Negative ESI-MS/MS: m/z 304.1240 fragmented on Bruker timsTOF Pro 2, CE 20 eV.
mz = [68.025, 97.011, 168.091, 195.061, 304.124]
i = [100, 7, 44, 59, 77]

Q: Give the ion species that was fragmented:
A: [M-H]-
Q: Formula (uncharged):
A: C14H19N5OS
Q: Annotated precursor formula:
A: C14H18N5OS-
Q: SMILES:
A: CC(Cn1cncn1)NC(=O)NC1CCCc2sccc21
